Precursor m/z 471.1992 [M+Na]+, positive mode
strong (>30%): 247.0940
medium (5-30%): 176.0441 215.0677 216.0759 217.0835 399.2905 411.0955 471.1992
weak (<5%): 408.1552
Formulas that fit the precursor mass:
C24H32O8 (+0.6 ppm), C15H32ClF3N8S (-2.6 ppm), C15H37N4O7PS (-4.6 ppm); 83 CHNOPSFCl formulas within 5 ppm
Which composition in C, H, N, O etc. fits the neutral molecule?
C24H32O8
Deduce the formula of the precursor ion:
C24H32NaO8+
So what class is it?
Organooxygen compounds
Known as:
Asatone
Enter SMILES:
C=CCC1=CC2(OC)C(=O)C(OC)(OC)C1C1C(OC)(OC)C(=O)C(OC)=CC12CC=C
Most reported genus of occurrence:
Asarum
Instrument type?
Orbitrap ID-X
Collision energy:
NCE 20%
